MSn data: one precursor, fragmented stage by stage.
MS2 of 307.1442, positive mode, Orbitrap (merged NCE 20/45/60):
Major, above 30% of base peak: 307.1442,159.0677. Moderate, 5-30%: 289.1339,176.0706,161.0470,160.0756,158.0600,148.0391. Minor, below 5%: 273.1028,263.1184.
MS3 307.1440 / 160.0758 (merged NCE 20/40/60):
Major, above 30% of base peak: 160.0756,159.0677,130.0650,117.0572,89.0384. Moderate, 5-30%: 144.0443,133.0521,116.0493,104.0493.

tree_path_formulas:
C19H19N2O2+, minus C9H9NO gives C10H10NO+
- Adduct: [M+H]+
- Assigned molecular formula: C19H18N2O2
- Which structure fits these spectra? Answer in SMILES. CCc1ccccc1NC(=O)c1ccnc2ccc(OC)cc12
